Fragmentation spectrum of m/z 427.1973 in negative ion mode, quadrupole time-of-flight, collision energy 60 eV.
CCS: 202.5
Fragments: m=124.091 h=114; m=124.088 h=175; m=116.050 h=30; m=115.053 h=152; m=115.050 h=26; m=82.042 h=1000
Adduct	[M+Cl]-
Neutral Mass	392.2284
Candidate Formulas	C13H32F3N6O2P (+0.6 ppm), C17H28N8O3 (-1.4 ppm), C16H33ClN6O3 (-6.0 ppm); 51 CHNOPSFCl formulas within 10 ppm
Formula	C17H28N8O3
Rdbe	8
Smiles	CC(C)n1nccc1NC(=O)NCC(O)CNC(=O)Nc1ccnn1C(C)C
